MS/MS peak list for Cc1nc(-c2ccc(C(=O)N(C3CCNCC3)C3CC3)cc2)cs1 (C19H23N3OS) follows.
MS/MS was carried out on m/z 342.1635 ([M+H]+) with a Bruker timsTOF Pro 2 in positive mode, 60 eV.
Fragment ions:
strong (>30%): 174.0376
medium (5-30%): 89.0385 133.0109 159.0140 173.0297 176.0369 202.0323
weak (<5%): 130.0654 147.0264
Collision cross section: 190.6
